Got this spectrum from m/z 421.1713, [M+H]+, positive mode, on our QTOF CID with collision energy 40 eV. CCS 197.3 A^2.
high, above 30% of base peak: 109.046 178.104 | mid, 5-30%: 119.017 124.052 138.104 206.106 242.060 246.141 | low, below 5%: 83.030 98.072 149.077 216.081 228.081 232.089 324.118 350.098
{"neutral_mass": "420.1631", "formula": "C20H25FN4O3S", "rdbe": "10", "groups": "amide; sulfone; tertiary amine; benzene ring; pyrazole; aryl fluoride", "smiles": "Cc1cc(NC(=O)CN(Cc2cccc(F)c2)C2CC2)n(C2CCS(=O)(=O)C2)n1"}
